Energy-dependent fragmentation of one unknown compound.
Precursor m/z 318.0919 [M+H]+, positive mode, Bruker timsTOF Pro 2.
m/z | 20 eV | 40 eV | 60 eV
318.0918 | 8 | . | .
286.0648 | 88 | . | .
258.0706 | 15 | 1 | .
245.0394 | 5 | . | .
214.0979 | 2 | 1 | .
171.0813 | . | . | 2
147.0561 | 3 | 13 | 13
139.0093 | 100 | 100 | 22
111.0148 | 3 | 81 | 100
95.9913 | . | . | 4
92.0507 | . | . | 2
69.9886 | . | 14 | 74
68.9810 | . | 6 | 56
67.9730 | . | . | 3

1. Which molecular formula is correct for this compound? C15H15N3O3S
2. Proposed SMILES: COCc1nc(C)c(-c2nc(-c3ccc(OC)cc3)no2)s1
3. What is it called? 5-[2-(methoxymethyl)-4-methyl-1,3-thiazol-5-yl]-3-(4-methoxyphenyl)-1,2,4-oxadiazole
